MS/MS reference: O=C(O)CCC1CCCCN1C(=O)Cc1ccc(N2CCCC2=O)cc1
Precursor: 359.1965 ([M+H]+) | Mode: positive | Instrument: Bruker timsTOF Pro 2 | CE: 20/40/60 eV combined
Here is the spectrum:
Strong (above 30% of base peak): 140.108 [C8H14NO+] 174.092 [C11H12NO+] | Medium (5-30%): 106.066 [C7H8N+] 158.118 [C8H16NO2+] 202.087 [C12H12NO2+] 359.197 [C20H27N2O4+] | Weak (below 5%): 122.097 [C8H12N+] 131.086 [C10H11+]
CCS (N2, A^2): 185.9
